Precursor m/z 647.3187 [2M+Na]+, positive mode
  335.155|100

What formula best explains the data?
C16H22F2N2O2
Instrument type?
Bruker timsTOF Pro 2
Collision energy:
stepped 20/40/60 eV
Collision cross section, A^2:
232.8
